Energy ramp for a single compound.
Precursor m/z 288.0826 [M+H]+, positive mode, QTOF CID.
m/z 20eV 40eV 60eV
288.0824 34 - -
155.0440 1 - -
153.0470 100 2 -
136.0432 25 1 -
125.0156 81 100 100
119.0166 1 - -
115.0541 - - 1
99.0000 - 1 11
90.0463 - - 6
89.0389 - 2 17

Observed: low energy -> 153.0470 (C9H10Cl+) base peak; high energy -> 125.0156 (C7H6Cl+) base peak.
fragments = 153.0470 C9H10Cl+, 136.0432 C4H10NO2S+, 125.0156 C7H6Cl+, 89.0389 C7H5+
formula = C13H18ClNO2S
smiles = CC(Cc1ccc(Cl)cc1)NC1CCS(=O)(=O)C1
